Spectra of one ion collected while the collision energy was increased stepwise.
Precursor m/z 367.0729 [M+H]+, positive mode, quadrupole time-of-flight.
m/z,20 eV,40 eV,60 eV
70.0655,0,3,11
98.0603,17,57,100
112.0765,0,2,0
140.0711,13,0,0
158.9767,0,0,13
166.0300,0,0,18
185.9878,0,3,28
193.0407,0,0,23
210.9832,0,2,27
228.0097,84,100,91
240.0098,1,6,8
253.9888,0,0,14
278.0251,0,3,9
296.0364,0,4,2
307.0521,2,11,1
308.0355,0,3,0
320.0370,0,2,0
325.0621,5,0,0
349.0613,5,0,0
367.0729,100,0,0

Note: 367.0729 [C16H17Cl2N4O2+] is the top peak at low CE, replaced by 98.0603 [C5H8NO+] once the energy is high.
1. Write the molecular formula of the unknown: C16H16Cl2N4O2
2. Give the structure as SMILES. CC(=O)N1CCC(C(=O)Nc2cc(-c3cc(Cl)cc(Cl)c3)[nH]n2)C1
3. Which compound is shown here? 1-acetyl-N-[5-(3,5-dichlorophenyl)-1H-pyrazol-3-yl]pyrrolidine-3-carboxamide
